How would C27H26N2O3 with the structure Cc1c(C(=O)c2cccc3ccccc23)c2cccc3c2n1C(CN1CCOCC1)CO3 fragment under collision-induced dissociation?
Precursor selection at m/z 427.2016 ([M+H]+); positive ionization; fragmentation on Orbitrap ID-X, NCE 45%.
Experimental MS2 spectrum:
155.0493 1.000, 145.0650 0.052, 100.0758 0.112
